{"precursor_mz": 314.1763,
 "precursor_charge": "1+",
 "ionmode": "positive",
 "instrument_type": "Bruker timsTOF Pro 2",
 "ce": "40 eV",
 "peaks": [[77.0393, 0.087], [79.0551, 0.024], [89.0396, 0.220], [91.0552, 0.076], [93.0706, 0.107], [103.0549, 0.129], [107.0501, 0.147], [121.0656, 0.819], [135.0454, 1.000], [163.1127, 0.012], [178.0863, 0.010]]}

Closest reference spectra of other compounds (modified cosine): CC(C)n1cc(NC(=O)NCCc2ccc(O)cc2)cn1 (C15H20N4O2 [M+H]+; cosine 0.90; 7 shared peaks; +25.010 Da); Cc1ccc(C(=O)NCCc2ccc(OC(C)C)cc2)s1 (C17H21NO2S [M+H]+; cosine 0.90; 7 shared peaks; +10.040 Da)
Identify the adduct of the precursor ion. [M+H]+
Possible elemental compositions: C12H23N7OS (+1.7 ppm), C19H23NO3 (+3.9 ppm), C14H24ClN5O (+6.7 ppm), C9H27N7OS2 (-9.0 ppm); 25 CHNOPSFCl formulas within 10 ppm
Which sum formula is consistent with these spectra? C19H23NO3
What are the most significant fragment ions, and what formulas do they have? 135.0454 C8H7O2+; 121.0656 C8H9O+; 107.0501 C7H7O+; 103.0549 C8H7+; 89.0396 C7H5+
Which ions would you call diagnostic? 107.0501 = hydroxybenzyl; 91.0552 = benzyl/tropylium; 77.0393 = phenyl
Note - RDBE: 9
2D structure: CC(C)Oc1ccc(CCNC(=O)c2ccc(CO)cc2)cc1
